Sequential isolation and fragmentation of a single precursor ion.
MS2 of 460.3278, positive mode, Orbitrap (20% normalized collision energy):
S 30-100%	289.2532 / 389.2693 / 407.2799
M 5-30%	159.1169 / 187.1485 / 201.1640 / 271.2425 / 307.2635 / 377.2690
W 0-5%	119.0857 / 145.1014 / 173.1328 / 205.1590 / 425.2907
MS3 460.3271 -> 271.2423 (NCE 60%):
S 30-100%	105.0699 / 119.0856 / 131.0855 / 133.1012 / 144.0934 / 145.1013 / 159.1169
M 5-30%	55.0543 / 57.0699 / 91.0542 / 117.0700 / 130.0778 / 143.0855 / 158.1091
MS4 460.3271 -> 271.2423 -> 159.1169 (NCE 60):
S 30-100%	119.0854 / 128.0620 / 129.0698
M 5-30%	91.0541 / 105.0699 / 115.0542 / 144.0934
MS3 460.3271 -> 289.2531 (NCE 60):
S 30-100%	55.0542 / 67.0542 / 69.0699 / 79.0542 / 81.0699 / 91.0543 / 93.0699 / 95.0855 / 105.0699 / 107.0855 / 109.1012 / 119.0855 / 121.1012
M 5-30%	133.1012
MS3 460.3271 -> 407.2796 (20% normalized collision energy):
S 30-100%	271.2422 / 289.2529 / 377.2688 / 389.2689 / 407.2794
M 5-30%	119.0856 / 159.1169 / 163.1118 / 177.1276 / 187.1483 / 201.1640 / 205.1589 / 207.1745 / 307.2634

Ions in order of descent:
C24H46NO7+ -(C4H15NO7)-> C20H31+ -(C8H16)-> C12H15+
C24H46NO7+ -(C4H13NO6)-> C20H33O+
C24H46NO7+ -(H7NO2)-> C24H39O5+
{"adduct": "[M+NH4]+", "formula": "C24H42O7", "smiles": "CC(CCOC(=O)CCC(=O)O)CCC1(C)C(C)CCC2(C)C1CC(O)C(O)C2(C)O"}
